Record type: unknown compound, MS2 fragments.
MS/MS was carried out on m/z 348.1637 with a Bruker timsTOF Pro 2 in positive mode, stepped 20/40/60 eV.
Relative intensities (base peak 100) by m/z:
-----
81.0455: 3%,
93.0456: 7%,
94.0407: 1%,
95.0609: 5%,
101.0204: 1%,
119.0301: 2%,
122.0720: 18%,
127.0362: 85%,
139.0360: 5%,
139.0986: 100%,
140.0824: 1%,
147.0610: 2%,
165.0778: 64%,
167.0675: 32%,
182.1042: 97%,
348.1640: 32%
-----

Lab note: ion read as [M+H]+, so M = 348.1637 - 1.0073 = 347.1564 Da.
Formula: C17H19F2N5O, +1.9 ppm, RDBE 10 (one of 49 candidates at 10 ppm).
Fragments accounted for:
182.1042 C7H12N5O+, loss of C10H8F2
167.0675 C10H9F2+, loss of C7H11N5O
165.0778 C7H9N4O+, loss of C10H11F2N
139.0360 C8H5F2+, loss of C9H15N5O
127.0362 C7H5F2+, loss of C10H15N5O
Which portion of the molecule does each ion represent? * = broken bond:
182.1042 *NC(=O)Nc1nccc(N(C)C)n1
167.0675 *C1(c2c(F)cccc2F)CCC1
165.0778 *C(=O)Nc1nccc(N(C)C)n1
Our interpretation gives 3-[1-(2,6-difluorophenyl)cyclobutyl]-1-[4-(dimethylamino)pyrimidin-2-yl]urea (C17H19F2N5O): CN(C)c1ccnc(NC(=O)NC2(c3c(F)cccc3F)CCC2)n1
